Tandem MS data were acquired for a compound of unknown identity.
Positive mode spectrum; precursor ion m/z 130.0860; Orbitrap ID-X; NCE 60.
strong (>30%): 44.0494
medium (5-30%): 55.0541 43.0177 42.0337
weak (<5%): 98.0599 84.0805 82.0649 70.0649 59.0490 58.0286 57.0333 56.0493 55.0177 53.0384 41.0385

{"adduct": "[M+H]+", "formula": "C6H11NO2", "name": "2-(1-methylazetidin-3-yl)acetic acid", "smiles": "CN1CC(CC(=O)O)C1"}
